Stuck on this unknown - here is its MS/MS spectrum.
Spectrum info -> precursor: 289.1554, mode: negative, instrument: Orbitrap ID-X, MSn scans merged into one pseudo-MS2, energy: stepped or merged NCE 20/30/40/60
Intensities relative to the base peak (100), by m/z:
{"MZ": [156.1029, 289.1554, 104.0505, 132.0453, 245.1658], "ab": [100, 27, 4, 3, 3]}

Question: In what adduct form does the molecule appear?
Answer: [M-H]-
Question: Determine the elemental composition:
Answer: C16H22N2O3
Question: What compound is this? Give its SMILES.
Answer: O=C(O)CCC1CCCN(C(=O)CCc2cccnc2)C1
